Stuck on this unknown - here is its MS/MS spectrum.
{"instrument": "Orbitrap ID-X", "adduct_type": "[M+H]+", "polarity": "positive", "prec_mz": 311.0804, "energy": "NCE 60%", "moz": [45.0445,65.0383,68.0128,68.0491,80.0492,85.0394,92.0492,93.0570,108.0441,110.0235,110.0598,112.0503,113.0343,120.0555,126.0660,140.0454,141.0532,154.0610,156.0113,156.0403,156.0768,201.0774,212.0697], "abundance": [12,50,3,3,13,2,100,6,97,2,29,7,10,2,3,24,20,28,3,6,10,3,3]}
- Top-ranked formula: C12H14N4O4S
- Canonical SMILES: COc1ncnc(NS(=O)(=O)c2ccc(N)cc2)c1OC
- Compound: Sulfadoxine
